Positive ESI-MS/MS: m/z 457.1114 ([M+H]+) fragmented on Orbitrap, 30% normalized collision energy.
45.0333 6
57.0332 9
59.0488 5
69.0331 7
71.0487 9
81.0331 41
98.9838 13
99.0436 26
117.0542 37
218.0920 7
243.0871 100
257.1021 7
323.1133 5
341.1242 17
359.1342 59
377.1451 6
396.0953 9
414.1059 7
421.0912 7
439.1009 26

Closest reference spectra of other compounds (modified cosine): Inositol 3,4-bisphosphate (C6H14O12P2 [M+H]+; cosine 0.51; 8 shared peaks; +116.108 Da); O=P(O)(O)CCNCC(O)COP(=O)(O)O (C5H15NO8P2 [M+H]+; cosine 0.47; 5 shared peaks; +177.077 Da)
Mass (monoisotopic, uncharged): 456.1046
What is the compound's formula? C17H21N4O9P
Proposed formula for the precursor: C17H22N4O9P+
What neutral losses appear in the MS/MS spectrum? H3O4P (phosphoric acid) to 359.1342
State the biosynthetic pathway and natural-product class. Alkaloids > Pseudoalkaloids > pteridine alkaloids
Compound: flavin mononucleotide
Give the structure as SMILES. Cc1cc2nc3c(=O)[nH]c(=O)nc-3n(CC(O)C(O)C(O)COP(=O)(O)O)c2cc1C
Documented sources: Homo sapiens
